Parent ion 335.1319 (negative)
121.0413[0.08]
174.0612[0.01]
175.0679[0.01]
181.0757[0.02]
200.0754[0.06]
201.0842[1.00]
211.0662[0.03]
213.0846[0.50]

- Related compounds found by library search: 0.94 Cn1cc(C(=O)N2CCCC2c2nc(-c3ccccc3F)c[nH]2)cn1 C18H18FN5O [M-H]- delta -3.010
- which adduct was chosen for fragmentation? [M-H]-
- What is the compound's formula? C19H17FN4O
- Deduce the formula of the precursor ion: C19H16FN4O-
- Can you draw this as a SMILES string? O=C(c1ccncc1)N1CCCC1c1nc(-c2ccccc2F)c[nH]1
- Library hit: 4-{2-[4-(2-fluorophenyl)-1H-imidazol-2-yl]pyrrolidine-1-carbonyl}pyridine
- Which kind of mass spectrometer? Bruker timsTOF Pro 2
- Collision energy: 40 eV
- CCS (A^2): 179.9
